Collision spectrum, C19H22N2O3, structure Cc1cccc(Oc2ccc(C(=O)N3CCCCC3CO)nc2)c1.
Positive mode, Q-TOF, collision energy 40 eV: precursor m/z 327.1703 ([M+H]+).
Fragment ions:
81.069:3[C6H9+] 98.097:54[C6H12N+] 128.062:3 129.070:21 156.081:11[C11H10N+] 169.053:4[C11H7NO+] 184.076:100[C12H10NO+] 202.086:2[C12H12NO2+] 212.071:8[C13H10NO2+] 309.160:23[C19H21N2O2+]
CCS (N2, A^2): 184.1
